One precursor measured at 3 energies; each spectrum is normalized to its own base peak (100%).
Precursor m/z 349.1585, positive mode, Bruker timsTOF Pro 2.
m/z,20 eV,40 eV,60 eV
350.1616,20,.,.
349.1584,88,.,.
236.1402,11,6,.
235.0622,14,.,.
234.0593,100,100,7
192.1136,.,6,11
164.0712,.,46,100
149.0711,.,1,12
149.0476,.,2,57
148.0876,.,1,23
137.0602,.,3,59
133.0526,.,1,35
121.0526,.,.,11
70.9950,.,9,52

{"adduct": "[M+H]+", "fragments": "234.0593 C12H12NO2S+, 137.0602 C8H9O2+", "formula": "C18H24N2O3S", "smiles": "COc1ccc(-c2nc(CN3CC(C)OC(C)C3)cs2)c(OC)c1"}
